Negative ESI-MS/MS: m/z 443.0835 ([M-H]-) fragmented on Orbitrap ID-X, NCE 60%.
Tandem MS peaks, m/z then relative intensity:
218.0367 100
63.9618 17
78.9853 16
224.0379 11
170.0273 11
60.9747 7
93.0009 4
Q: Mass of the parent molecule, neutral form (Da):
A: 444.0911
Q: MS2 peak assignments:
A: 224.0379 C10H10NO3S-; 218.0367 C12H9ClNO-; 170.0273 C7H8NO2S-; 78.9853 CH3O2S-; 63.9618 O2S-
Q: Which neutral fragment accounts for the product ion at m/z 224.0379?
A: C12H10ClNO
Q: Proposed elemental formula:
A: C22H21ClN2O4S
Q: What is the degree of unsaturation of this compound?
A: 13
Q: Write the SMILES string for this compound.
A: c1(N(C(C)C(=O)Nc2cc(Cl)ccc2Oc2ccccc2)S(C)(=O)=O)ccccc1
